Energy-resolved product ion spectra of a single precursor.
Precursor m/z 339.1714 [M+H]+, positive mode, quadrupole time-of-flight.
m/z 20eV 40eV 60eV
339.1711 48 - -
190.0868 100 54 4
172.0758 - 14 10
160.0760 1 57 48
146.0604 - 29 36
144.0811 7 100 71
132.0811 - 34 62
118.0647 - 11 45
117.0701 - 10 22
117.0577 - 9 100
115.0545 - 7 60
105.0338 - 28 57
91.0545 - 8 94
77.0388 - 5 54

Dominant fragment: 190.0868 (C11H12NO2+) at low energy, 117.0577 (C8H7N+) at high energy.
{"fragments": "190.0868 C11H12NO2+, 172.0758 C11H10NO+, 160.0760 C10H10NO+, 146.0604 C9H8NO+, 144.0811 C10H10N+, 132.0811 C9H10N+, 117.0701 C9H9+, 117.0577 C8H7N+", "formula": "C20H22N2O3", "smiles": "O=C(c1ccccc1N1CCOCC1)N1CCOc2ccccc2C1"}
